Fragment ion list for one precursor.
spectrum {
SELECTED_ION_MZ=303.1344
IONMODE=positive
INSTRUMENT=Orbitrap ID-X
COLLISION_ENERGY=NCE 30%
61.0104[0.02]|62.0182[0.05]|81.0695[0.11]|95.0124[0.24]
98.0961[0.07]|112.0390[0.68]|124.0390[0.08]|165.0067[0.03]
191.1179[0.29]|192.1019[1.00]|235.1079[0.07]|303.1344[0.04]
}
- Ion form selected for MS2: [M+H]+
- Precursor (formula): C16H19N2O4+
- Top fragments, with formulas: 192.1019 C11H14NO2+, 191.1179 C11H15N2O+, 112.0390 C5H6NO2+, 95.0124 C5H3O2+, 81.0695 C6H9+
- Loss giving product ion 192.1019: C5H5NO2
- Top-ranked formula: C16H18N2O4
- Ring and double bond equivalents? 9
- Enter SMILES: O=C(NC1CCCCC1NC(=O)c1ccco1)c1ccco1
